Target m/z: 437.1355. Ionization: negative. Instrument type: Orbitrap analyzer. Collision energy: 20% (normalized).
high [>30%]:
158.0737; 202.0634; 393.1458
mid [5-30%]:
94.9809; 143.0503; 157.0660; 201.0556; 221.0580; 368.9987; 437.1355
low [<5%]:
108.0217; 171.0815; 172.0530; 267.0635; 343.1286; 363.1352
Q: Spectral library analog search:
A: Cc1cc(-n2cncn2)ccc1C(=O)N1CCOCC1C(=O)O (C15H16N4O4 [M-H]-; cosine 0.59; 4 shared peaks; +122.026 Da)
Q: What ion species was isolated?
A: [M-H]-
Q: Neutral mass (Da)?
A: 438.1443
Q: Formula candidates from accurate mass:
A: C15H28FN6O2PS2 (-2.1 ppm), C26H21F3O3 (-3.4 ppm), C22H25F2O5P (+4.6 ppm); 127 CHNOPSFCl formulas within 5 ppm
Q: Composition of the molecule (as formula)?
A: C26H21F3O3
Q: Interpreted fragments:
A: 393.1458 C25H20F3O-, 202.0634 C12H10O3-, 158.0737 C11H10O-
Q: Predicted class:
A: Benzene and substituted derivatives / Biphenyls and derivatives
Q: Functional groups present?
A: carboxylic acid; benzene ring; trifluoromethyl; alkyne
Q: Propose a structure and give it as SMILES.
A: C(C(=O)O)C(C#CC)c1ccc(OCc2cccc(-c3ccc(C(F)(F)F)cc3)c2)cc1
